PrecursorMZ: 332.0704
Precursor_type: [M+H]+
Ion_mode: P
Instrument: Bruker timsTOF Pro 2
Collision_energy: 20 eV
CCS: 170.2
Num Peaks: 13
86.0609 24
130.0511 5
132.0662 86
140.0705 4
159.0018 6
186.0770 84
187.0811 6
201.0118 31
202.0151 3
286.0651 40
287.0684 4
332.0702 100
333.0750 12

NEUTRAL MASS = 331.0623
PRECURSOR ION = C14H16ClFNO5+
FRAGMENTS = 286.0651 C13H14ClFNO3+; 201.0118 C9H7ClFO2+; 132.0662 C5H10NO3+
NEUTRAL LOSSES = CH2O2 (formic acid (or H2O + CO)) to 286.0651
FORMULA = C14H15ClFNO5
RDBE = 7
GROUPS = carboxylic acid, amide, benzene ring, morpholine, aryl fluoride, aryl chloride
SMILES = O=C(O)C1CN(C(=O)CCOc2ccc(F)cc2Cl)CCO1
NAME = 4-[3-(2-chloro-4-fluorophenoxy)propanoyl]morpholine-2-carboxylic acid
